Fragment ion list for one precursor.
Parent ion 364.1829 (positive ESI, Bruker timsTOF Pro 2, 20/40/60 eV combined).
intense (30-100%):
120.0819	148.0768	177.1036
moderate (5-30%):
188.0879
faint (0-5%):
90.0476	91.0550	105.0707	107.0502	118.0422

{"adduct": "[M+H]+", "precursor_ion": "C22H23FN3O+", "fragments": "188.0879 C12H11FN+, 177.1036 C10H13N2O+, 148.0768 C9H10NO+", "formula": "C22H22FN3O", "smiles": "CNC(=O)c1ccc(CN2CC=C(c3c[nH]c4cc(F)ccc34)CC2)cc1", "name": "4-{[4-(6-fluoro-1H-indol-3-yl)-1,2,3,6-tetrahydropyridin-1-yl]methyl}-N-methylbenzamide"}
